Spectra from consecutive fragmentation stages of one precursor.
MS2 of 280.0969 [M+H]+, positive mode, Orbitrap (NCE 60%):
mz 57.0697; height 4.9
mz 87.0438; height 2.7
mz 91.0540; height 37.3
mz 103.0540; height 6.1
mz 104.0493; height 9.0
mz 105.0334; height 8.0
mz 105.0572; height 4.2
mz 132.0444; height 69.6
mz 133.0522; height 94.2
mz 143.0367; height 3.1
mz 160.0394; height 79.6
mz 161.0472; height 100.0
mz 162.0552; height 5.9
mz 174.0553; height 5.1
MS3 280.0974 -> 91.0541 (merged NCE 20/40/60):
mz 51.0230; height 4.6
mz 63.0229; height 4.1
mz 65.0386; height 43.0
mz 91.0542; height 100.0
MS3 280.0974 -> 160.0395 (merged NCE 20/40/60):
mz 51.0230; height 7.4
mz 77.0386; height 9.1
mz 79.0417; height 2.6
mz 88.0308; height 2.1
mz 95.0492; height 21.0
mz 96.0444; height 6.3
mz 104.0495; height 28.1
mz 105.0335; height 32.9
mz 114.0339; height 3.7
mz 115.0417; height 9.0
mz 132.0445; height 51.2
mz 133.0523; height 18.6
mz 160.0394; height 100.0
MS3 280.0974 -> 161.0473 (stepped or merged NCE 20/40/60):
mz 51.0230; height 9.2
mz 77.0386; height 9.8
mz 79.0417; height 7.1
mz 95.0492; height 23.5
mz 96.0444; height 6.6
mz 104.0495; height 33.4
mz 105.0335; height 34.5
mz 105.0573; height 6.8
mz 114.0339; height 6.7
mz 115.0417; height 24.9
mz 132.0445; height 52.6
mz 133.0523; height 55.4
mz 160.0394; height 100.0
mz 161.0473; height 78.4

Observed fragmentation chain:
C17H14NO3+ -(C10H7NO3)-> C7H7+
C17H14NO3+ -(C8H8O)-> C9H6NO2+
C17H14NO3+ -(C8H7O)-> C9H7NO2+
formula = C17H13NO3
smiles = O=C(COc1cccc2c(=O)[nH]ccc12)c1ccccc1
